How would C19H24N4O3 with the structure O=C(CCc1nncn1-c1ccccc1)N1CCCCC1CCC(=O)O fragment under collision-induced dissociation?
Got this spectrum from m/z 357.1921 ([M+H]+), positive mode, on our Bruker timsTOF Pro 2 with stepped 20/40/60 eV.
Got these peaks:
200.083 999 C11H10N3O+
357.192 420 C19H25N4O3+
172.088 166 C10H10N3+
158.072 88 C9H8N3+
146.072 84 C8H8N3+
131.061 62
Collision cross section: 182.8
